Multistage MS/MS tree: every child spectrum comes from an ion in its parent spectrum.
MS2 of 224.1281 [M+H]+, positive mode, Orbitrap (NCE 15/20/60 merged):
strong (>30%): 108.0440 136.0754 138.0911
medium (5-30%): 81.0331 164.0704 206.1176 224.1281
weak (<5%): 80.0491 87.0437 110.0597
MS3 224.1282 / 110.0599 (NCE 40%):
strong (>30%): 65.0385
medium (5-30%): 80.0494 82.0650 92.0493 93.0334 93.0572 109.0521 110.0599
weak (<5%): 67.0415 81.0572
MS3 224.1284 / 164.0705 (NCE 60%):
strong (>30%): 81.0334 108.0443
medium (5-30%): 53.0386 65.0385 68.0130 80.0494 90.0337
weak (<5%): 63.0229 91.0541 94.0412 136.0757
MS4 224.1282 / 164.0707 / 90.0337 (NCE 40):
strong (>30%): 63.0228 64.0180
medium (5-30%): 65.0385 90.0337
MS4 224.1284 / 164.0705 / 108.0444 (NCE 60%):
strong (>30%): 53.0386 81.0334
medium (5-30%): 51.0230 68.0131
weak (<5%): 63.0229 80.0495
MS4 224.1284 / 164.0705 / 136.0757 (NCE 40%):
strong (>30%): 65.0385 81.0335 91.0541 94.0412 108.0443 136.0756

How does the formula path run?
C12H18NO3+, minus C6H10O2 gives C6H8NO+
C12H18NO3+, minus C3H8O gives C9H10NO2+, minus C3H6O2 gives C6H4N+
C12H18NO3+, minus C3H8O gives C9H10NO2+, minus C3H4O gives C6H6NO+
C12H18NO3+, minus C3H8O gives C9H10NO2+, minus CO gives C8H10NO+
{"formula": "C12H17NO3", "smiles": "CCOc1ccc(NC(=O)CC(C)O)cc1", "name": "Bucetin"}
